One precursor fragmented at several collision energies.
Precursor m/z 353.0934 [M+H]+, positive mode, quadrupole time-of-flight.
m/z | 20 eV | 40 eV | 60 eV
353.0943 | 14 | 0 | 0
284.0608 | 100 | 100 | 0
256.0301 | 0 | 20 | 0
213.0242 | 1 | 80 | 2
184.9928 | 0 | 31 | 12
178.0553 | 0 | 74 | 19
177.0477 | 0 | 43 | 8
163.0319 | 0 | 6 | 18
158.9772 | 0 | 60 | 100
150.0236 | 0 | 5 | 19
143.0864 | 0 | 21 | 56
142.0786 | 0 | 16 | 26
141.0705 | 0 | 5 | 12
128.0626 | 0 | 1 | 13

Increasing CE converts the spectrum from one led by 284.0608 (C14H16Cl2NO+) to one led by 158.9772 (C7H5Cl2+).
fragments	284.0608 C14H16Cl2NO+; 256.0301 C12H12Cl2NO+; 213.0242 C11H11Cl2+; 184.9928 C9H7Cl2+; 178.0553 C11H11Cl+; 177.0477 C11H10Cl+; 163.0319 C10H8Cl+; 158.9772 C7H5Cl2+
formula	C16H18Cl2N4O
smiles	O=C(CCn1ccnn1)N1CCC(c2c(Cl)cccc2Cl)CC1
